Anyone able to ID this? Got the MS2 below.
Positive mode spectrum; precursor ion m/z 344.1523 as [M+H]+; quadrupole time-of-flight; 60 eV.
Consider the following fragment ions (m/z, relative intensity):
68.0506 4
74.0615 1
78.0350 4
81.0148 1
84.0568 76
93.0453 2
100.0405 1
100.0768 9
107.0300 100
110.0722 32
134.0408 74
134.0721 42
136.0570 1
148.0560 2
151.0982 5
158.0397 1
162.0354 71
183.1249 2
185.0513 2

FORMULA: C17H18FN5O2
SMILES: COC1CC(c2nc(C)n[nH]2)N(C(=O)c2cc3cc(F)ccc3[nH]2)C1
